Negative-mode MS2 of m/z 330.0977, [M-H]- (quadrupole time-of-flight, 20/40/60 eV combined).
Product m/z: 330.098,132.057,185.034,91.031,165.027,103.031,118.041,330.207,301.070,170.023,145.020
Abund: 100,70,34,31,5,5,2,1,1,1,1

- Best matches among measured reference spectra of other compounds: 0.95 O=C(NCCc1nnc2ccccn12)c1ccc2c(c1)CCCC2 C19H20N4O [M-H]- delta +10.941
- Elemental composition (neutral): C16H12F3N5
- Fragment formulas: 185.034 C8H4F3N2-, 165.027 C8H3F2N2-, 132.057 C7H6N3-
- Total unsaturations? 12
- Please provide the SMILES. N#Cc1cc(C(F)(F)F)ccc1NCCc1nnc2ccccn12
